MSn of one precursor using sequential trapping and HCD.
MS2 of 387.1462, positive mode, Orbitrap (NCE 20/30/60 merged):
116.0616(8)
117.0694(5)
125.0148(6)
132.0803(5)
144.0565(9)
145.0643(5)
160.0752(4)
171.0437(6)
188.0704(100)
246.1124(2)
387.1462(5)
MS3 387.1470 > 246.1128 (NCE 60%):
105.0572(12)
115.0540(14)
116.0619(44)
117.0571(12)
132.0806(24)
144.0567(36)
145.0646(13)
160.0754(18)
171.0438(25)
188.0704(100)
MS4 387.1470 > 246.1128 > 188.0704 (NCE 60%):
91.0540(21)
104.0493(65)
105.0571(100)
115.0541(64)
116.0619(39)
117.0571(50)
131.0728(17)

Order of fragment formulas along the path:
C21H24ClN2O3+ -(C7H8ClN)-> C14H16NO3+ -(C3H6O)-> C11H10NO2+
{"adduct": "[M+H]+", "formula": "C21H23ClN2O3", "name": "N-[(3-chlorophenyl)methyl]-N-(3-hydroxypropyl)-2-oxo-2,3,4,5-tetrahydro-1H-1-benzazepine-7-carboxamide", "smiles": "O=C1CCCc2cc(C(=O)N(CCCO)Cc3cccc(Cl)c3)ccc2N1"}
